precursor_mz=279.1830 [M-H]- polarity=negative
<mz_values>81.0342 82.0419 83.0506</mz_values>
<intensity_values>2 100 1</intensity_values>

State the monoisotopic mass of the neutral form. 280.1899
Provide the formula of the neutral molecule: C14H24N4O2
Fragment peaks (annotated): 82.0419 C3H4N3-
Tentative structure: CC(C)(C)n1nccc1NC(=O)NC1CCCCC1O
Instrument: Bruker timsTOF Pro 2
Which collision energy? 60 eV
Collision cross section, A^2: 174.4
